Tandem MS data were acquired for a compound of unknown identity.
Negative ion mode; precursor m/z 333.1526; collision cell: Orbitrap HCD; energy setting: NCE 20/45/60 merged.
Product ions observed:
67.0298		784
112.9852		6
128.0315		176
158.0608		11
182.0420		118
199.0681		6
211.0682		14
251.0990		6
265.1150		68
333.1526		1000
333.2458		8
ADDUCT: [M-H]-
NEUTRAL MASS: 334.1605
FORMULA: C17H20F2N4O
RDBE: 9
GROUPS: amide, tertiary amine, benzene ring, piperidine, pyrazole, aryl fluoride
SMILES: CC(C(=O)Nc1ccc(F)c(F)c1)N1CCCC(n2cccn2)C1
